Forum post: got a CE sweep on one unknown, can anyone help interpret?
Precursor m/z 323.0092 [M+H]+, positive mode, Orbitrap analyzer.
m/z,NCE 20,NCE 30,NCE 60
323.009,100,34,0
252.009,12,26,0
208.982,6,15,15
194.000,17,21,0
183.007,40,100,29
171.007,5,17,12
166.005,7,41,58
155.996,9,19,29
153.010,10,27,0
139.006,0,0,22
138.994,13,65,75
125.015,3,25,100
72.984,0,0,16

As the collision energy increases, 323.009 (C13H9Cl2N4O2+) gives way to 125.015 (C7H6Cl+) as the dominant ion.
1. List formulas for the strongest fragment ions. 183.007 C6H4ClN4O+, 171.007 C5H4ClN4O+, 153.010 C8H6ClO+, 138.994 C7H4ClO+, 125.015 C7H6Cl+
2. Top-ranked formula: C13H8Cl2N4O2
3. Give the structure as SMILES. n1c2ccc(Cl)nn2c(=O)n1CC(=O)c1ccc(Cl)cc1
